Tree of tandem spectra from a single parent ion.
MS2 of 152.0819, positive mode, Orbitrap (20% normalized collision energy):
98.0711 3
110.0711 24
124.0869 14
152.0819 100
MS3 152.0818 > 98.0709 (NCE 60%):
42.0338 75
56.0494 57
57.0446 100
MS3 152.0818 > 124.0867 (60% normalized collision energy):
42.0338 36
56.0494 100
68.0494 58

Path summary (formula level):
C7H10N3O+ -(C3H2O)-> C4H8N3+
C7H10N3O+ -(CO)-> C6H10N3+
State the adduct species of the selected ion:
[M+H-H2O]+
What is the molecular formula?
C7H11N3O2
Candidate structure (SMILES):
Cc1nnc(CCC(=O)O)n1C
